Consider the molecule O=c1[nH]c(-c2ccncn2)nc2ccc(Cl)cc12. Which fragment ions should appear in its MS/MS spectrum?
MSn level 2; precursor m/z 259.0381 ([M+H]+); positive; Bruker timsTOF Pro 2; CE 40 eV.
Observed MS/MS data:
79.030;15
90.035;16
126.011;86
154.006;100
205.017;31
216.033;18
232.028;24
259.038;25
